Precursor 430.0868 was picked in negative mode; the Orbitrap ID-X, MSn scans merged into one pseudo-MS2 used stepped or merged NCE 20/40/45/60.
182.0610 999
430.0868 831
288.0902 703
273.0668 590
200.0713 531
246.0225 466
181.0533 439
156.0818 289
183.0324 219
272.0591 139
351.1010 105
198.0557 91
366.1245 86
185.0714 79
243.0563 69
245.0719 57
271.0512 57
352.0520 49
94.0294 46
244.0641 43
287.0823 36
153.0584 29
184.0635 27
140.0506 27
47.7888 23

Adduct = [M-H]-
Neutral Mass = 431.0940
Formula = C23H17N3O4S
Smiles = CN1C(=O)c2cccc3c(S(=O)(=O)Nc4ccc(Oc5ccncc5)cc4)ccc1c23
